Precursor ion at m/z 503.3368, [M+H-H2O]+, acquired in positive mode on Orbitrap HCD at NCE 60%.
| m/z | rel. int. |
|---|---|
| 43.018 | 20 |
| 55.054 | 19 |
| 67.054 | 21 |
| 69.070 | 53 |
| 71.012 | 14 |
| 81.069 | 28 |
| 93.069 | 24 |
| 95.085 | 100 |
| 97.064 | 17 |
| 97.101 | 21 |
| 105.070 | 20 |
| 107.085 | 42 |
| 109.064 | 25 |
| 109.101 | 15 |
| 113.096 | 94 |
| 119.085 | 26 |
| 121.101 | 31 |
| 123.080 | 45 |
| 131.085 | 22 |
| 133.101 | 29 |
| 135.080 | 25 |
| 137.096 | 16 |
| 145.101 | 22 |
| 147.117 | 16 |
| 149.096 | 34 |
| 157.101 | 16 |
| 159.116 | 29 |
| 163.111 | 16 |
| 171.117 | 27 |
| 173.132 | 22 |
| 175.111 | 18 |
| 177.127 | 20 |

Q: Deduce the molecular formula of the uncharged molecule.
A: C30H48O7
Q: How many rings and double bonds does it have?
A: 7
Q: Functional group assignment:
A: ketone, alcohol, steroid-type tetracycle
Q: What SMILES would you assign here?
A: CC(C)(O)CCC(=O)C(C)(O)C1C(O)CC2(C)C3CC=C4C(CC(O)C(O)C4(C)C)C3(C)C(=O)CC12C
Q: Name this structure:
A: Cucurbitacin IIb
